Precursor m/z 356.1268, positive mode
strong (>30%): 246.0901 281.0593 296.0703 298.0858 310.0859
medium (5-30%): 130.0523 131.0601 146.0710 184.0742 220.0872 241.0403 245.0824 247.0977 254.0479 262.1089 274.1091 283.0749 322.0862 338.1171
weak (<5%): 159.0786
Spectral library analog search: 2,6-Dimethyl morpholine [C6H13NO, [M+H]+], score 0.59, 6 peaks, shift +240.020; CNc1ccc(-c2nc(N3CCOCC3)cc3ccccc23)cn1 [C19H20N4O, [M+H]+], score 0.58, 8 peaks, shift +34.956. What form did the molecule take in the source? [M+H]+. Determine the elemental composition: C18H18ClN5O. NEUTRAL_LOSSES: H2O (water) to 338.1171. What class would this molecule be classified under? Benzene and substituted derivatives / Aniline and substituted anilines. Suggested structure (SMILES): OCCCNc1cc(-c2ccnc(Nc3cccc(Cl)c3)n2)ccn1. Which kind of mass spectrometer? Orbitrap ID-X. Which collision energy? NCE 60%.
